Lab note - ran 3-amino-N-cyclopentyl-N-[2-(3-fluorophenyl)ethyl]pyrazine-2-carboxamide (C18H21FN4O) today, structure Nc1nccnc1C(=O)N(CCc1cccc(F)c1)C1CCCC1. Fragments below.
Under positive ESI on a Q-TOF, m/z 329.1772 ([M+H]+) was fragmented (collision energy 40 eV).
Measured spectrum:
dominant: 94.0407, 96.0563, 123.0612 [C8H8F+]. intermediate: 67.0293, 103.0550, 122.0357 [C5H4N3O+], 206.1345 [C13H17FN+]. minor: 69.0449, 77.0386 [C6H5+], 138.0721 [C8H9FN+], 243.1048 [C13H12FN4+], 244.0908 [C13H11FN3O+], 261.1141 [C13H14FN4O+].
Collision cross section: 172.6
